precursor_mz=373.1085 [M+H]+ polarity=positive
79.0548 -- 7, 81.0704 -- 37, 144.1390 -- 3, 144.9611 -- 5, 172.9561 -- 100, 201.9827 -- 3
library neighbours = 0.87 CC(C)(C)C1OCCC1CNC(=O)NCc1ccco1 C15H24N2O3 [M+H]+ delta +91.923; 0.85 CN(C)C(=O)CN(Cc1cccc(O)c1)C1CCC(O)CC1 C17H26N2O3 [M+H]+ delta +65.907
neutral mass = 372.1007
formula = C17H22Cl2N2O3
rdbe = 7
smiles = C(NC(=O)c1ccc(Cl)c(Cl)c1)C(=O)N(C)C1CCC(OC)CC1
instrument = Bruker timsTOF Pro 2
collision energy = 40 eV
ccs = 194.4
